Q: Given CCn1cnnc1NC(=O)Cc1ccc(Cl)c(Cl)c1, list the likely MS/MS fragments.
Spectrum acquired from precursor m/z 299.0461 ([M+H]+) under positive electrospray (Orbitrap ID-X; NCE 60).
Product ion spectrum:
43.029 3
57.044 7
58.040 2
85.050 100 C2H5N4+
113.082 67 C4H9N4+
122.999 2 C7H4Cl+
158.976 41 C7H5Cl2+
